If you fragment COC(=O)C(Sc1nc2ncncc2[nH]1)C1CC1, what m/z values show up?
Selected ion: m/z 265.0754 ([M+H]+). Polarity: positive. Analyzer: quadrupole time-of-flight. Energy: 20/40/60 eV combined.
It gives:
153.0232 : 1.000 <C5H5N4S+>
233.0495 : 0.221 <C10H9N4OS+>
113.0601 : 0.209 <C6H9O2+>
265.0758 : 0.186 <C11H13N4O2S+>
126.0123 : 0.113
205.0546 : 0.105 <C9H9N4S+>
81.0340 : 0.088 <C5H5O+>
167.0387 : 0.072 <C6H7N4S+>
